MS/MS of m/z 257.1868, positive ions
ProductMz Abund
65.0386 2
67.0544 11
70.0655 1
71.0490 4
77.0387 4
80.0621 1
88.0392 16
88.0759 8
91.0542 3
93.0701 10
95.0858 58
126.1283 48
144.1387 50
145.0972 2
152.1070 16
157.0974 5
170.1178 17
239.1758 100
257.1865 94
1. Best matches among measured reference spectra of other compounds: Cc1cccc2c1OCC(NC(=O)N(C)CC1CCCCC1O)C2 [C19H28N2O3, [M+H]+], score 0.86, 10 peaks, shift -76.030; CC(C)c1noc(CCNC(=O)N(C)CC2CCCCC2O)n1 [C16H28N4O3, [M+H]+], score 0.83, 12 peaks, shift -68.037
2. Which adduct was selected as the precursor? [M+H]+
3. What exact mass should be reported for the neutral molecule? 256.1787
4. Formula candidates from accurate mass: C13H24N2O3 (+3.2 ppm), C11H21FN6 (-6.4 ppm), C13H24F4 (-7.4 ppm)
5. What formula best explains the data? C13H24N2O3
6. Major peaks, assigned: 239.1758 C13H23N2O2+; 170.1178 C9H16NO2+; 144.1387 C8H18NO+; 126.1283 C8H16N+; 95.0858 C7H11+
7. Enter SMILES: CN(CC1CCCCC1O)C(=O)NC1CCOC1
8. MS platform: Bruker timsTOF Pro 2
9. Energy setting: stepped 20/40/60 eV
10. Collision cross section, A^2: 158.7
